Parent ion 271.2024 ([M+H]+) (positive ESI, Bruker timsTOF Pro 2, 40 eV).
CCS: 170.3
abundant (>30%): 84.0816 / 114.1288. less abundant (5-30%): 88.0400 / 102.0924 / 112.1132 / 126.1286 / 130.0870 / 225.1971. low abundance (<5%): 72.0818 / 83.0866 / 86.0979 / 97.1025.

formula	C14H26N2O3
smiles	C(CCC)(NCC(=O)N1CC(C)CC(C)C1)C(=O)O
